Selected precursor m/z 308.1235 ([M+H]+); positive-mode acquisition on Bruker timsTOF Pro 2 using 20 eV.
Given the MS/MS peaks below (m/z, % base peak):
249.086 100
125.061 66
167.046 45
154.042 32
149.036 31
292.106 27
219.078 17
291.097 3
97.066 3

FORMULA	C14H17N3O5
SMILES	NC(=O)CC1(NC(=O)c2cccc(C(=O)O)n2)CCOCC1
